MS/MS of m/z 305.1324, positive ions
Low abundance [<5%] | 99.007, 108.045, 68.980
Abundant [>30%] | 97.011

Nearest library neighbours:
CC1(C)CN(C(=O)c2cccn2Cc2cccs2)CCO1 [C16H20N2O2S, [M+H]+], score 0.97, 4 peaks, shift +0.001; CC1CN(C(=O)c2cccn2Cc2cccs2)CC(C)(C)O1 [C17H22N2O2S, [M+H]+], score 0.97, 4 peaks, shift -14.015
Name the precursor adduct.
[M+H]+
Which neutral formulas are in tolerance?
C11H23F3N2S2 (-1.2 ppm), C16H20N2O2S (+1.9 ppm), C13H19ClF2N4 (-5.0 ppm); 42 CHNOPSFCl formulas within 10 ppm
Neutral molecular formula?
C16H20N2O2S
Composition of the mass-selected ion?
C16H21N2O2S+
Count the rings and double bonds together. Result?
8
Compound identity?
2,6-dimethyl-4-{1-[(thiophen-2-yl)methyl]-1H-pyrrole-2-carbonyl}morpholine
Structure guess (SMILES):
CC1CN(C(=O)c2cccn2Cc2cccs2)CC(C)O1
Which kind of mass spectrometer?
Bruker timsTOF Pro 2
Energy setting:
60 eV
Collision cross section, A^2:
169.4
